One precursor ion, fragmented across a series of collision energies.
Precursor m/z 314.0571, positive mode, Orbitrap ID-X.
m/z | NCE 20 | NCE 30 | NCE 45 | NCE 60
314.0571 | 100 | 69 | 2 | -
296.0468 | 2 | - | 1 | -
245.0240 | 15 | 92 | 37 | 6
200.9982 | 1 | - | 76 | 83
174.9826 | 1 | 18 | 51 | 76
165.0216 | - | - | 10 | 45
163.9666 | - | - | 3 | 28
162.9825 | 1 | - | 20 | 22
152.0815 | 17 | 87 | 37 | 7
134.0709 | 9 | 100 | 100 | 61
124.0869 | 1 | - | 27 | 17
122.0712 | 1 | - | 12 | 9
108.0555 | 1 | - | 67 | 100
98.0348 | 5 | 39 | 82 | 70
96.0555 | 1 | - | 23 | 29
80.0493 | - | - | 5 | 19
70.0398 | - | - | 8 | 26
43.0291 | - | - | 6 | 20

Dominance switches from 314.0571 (C12H14Cl2N5O+) to 108.0555 (C5H6N3+) across the collision energy range.
{"adduct": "[M+H]+", "fragments": "245.0240 C10H11Cl2N2O+; 200.9982 C8H7Cl2N2+; 174.9826 C6H5Cl2N2+; 165.0216 C8H6ClN2+; 162.9825 C5H5Cl2N2+; 152.0815 C7H10N3O+; 134.0709 C7H8N3+; 124.0869 C6H10N3+", "formula": "C12H13Cl2N5O", "smiles": "Clc1cnc(NCC2CCC(c3ncn[nH]3)O2)c(Cl)c1"}
